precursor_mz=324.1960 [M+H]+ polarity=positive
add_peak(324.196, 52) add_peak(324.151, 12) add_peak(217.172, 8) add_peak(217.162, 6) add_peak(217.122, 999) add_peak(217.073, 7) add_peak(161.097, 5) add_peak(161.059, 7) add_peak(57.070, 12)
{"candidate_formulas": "C12H27FN5O2P (+0.3 ppm), C21H25NO2 (+0.6 ppm), C15H31Cl2N3 (-2.4 ppm); 11 CHNOPSFCl formulas within 5 ppm", "formula": "C21H25NO2", "fragments": "217.122 C14H17O2+", "smiles": "Cc1ccccc1NC(=O)CCC(=O)c1ccc(C(C)(C)C)cc1", "instrument": "Orbitrap ID-X", "collision_energy": "20% (normalized)"}
